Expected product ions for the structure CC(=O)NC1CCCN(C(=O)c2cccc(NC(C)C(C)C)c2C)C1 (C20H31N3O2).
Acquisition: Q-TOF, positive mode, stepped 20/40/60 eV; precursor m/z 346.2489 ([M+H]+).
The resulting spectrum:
**High (>30%)** 204.139 [C13H18NO+]
**Mid (5-30%)** 106.066 [C7H8N+]	346.249 [C20H32N3O2+]	134.061 [C8H8NO+]	176.144 [C12H18N+]	79.055
**Low (<5%)** 276.170 [C15H22N3O2+]	133.091 [C9H11N+]	134.097 [C9H12N+]	77.039 [C6H5+]	146.097 [C10H12N+]	118.066 [C8H8N+]	161.120 [C11H15N+]	132.082 [C9H10N+]
